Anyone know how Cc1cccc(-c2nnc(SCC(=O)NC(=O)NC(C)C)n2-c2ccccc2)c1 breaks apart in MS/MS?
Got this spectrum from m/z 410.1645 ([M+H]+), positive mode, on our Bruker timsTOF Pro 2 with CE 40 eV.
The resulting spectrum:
strong (>30%): 119.0495 351.0913 117.0704 308.0856 173.0717 145.0767 266.0750 118.0671
medium (5-30%): 115.0547 268.0842 280.0902 149.0174 353.0903 91.0545 310.0839 101.0348 325.1130
weak (<5%): 143.0820 194.0975
